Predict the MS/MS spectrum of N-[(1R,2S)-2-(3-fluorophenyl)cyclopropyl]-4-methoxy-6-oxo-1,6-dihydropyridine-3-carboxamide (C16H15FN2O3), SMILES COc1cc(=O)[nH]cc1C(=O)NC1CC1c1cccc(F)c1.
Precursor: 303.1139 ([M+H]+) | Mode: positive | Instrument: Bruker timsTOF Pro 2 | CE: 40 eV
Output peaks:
95.037 12; 96.045 11
108.045 26; 109.045 43
115.055 40; 120.008 10
124.039 26; 125.048 8
126.056 22; 133.046 19
135.061 21; 137.034 28
138.019 20; 151.052 18
152.035 100; 174.073 10
